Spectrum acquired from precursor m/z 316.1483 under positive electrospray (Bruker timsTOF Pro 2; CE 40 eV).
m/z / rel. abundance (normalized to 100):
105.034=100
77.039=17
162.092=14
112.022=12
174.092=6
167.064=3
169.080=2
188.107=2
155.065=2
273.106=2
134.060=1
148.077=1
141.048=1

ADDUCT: [M+H]+
FORMULA: C17H21N3OS
SMILES: C1CN(CCc2cscn2)CCN(C(=O)c2ccccc2)C1
